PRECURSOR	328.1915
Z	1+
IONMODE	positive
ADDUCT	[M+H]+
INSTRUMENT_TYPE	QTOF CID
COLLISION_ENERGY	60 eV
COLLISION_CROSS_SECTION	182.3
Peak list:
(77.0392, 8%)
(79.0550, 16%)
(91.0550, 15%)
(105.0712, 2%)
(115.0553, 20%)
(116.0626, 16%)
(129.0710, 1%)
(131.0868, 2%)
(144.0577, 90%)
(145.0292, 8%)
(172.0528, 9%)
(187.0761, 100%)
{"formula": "C20H25NO3", "groups": "amide; alcohol; benzene ring; pyrrolidine; furan", "smiles": "CC(C)c1ccc2occ(C(=O)N3CCC(O)C34CCCC4)c2c1", "name": "1-[5-(propan-2-yl)-1-benzofuran-3-carbonyl]-1-azaspiro[4.4]nonan-4-ol"}
